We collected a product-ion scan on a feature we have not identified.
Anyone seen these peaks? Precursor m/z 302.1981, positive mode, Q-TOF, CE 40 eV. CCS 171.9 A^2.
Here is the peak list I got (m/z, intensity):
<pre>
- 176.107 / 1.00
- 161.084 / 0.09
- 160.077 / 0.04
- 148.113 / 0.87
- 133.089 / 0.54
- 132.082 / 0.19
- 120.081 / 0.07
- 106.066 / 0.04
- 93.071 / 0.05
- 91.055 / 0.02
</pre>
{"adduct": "[M+H]+", "fragments": "176.107 C11H14NO+; 148.113 C10H14N+; 133.089 C9H11N+; 132.082 C9H10N+; 120.081 C8H10N+", "formula": "C16H23N5O", "groups": "amide, pyridine", "smiles": "CCc1nc(C(C)C)ccc1C(=O)N(C)Cc1nncn1C"}
